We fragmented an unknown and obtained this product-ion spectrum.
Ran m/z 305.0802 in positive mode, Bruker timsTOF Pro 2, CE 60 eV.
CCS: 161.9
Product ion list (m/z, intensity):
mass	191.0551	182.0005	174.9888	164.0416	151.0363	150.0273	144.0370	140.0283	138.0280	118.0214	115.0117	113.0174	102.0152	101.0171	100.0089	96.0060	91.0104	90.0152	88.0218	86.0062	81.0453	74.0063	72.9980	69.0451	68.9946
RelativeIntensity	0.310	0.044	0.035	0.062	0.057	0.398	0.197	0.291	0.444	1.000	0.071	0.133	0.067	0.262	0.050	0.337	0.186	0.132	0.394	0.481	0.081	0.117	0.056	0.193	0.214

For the [M+H]+ case the neutral comes to 305.0802 - 1.0073 = 304.0729 Da.
Filtering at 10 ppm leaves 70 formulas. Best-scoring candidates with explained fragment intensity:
C7H12F4N6OS -0.1 ppm, 98%
C10H11F3N6S +3.7 ppm, 100%
C12H12N6O2S -4.3 ppm, 96%
Top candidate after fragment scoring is C10H11F3N6S at +3.7 ppm with RDBE 7.
Annotated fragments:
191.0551 C6H6F3N4+, loss of C4H6N2S
150.0273 C4H3F3N3+, loss of C6H9N3S
140.0283 C5H6N3S+, loss of C5H6F3N3
138.0280 C3H3F3N3+, loss of C7H9N3S
118.0214 C3H2F2N3+, loss of C7H10FN3S
Fragment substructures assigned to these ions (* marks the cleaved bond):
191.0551 *N1CCn2c(nnc2C(F)(F)F)C1
138.0280 *c1nnc(C(F)(F)F)n1*
Identity: 3-ethyl-5-[3-(trifluoromethyl)-5H,6H,7H,8H-[1,2,4]triazolo[4,3-a]pyrazin-7-yl]-1,2,4-thiadiazole, C10H11F3N6S, structure CCc1nsc(N2CCn3c(nnc3C(F)(F)F)C2)n1.
